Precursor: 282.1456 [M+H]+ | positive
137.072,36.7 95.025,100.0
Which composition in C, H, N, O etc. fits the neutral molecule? C13H19N3O4. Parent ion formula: C13H20N3O4+. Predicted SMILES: CC(C)n1ccc(C(=O)N2CCOC(CC(=O)O)C2)n1. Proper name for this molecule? 2-{4-[1-(propan-2-yl)-1H-pyrazole-3-carbonyl]morpholin-2-yl}acetic acid. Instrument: Bruker timsTOF Pro 2. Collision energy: 40 eV. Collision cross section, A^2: 163.0.
